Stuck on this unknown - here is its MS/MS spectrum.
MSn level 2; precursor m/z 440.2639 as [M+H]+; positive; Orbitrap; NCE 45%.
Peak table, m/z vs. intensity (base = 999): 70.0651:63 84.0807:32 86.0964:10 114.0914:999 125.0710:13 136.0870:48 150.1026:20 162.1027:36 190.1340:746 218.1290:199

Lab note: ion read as [M+H]+, so M = 440.2639 - 1.0073 = 439.2566 Da.
Formula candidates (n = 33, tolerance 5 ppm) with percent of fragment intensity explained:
C18H34N9O2P -1.6 ppm, 100%
C22H32F3N5O +1.7 ppm, 100%
C19H34ClN9O -2.0 ppm, 100%
C24H33N5O3 -3.9 ppm, 100%
C15H35FN9O3P -4.2 ppm, 64%
Fragment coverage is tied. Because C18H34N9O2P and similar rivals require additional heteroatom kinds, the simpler C24H33N5O3 is chosen (-3.9 ppm; RDBE 11).
The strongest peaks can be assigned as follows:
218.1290 C12H16N3O+, loss of C12H18N2O2
190.1340 C11H16N3+, loss of C13H18N2O3
136.0870 C7H10N3+, loss of C17H24N2O3
114.0914 C6H12NO+, loss of C18H22N4O2
70.0651 C4H8N+, loss of C20H26N4O3
Each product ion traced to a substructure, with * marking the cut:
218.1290 *C(=O)C1CCCN(c2nc(C)cc(C)n2)C1
190.1340 *C1CCCN(c2nc(C)cc(C)n2)C1
114.0914 *CCN1CCOCC1
Answer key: EiM08-38574 (C24H33N5O3); SMILES Cc1cc(C)nc(N2CCCC(C(=O)Nc3ccccc3OCCN3CCOCC3)C2)n1
